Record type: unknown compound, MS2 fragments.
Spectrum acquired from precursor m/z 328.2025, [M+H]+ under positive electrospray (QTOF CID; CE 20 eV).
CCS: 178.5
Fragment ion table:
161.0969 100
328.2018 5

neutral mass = 327.1947
precursor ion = C19H26N3O2+
fragments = 161.0969 C11H13O+
formula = C19H25N3O2
rdbe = 9
groups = secondary amine, benzene ring, imidazole
smiles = Cn1ccnc1C1OCCC1NCc1ccc2c(c1)CC(C)(C)O2
